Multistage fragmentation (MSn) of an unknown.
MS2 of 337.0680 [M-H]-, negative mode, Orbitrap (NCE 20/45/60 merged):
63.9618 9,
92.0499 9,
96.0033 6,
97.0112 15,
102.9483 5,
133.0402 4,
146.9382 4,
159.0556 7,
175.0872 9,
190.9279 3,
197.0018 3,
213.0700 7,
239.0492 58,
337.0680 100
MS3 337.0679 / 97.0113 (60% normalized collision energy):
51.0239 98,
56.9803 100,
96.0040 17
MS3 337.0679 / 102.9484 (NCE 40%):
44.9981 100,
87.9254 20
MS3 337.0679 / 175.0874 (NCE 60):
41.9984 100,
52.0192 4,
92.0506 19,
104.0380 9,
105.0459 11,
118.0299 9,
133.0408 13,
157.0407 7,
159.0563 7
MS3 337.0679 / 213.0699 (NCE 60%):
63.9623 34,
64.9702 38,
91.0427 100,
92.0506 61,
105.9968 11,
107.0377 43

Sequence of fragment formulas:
C15H17N2O3S2-, minus C10H12N2O3S gives C5H5S-
C15H17N2O3S2-, minus C6H4OS gives C9H13N2O2S-
What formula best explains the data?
C15H18N2O3S2
Can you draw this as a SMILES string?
CC(C)NS(=O)(=O)c1ccc(NC(=O)Cc2cccs2)cc1
